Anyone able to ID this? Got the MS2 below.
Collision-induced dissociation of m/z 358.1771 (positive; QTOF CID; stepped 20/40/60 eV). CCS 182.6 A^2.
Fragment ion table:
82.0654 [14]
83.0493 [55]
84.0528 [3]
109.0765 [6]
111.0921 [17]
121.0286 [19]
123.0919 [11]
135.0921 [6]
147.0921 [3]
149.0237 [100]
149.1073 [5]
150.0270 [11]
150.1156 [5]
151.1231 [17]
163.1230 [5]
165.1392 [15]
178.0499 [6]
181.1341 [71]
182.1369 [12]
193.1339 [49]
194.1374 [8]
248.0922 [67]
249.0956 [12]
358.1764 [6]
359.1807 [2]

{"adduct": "[M+H]+", "formula": "C19H23N3O4", "smiles": "Cc1nn(C)c(C)c1C1OCCC1CNC(=O)c1ccc2c(c1)OCO2", "name": "N-{[(2S,3R)-2-(1,3,5-trimethyl-1H-pyrazol-4-yl)oxolan-3-yl]methyl}-1,3-dioxaindane-5-carboxamide"}
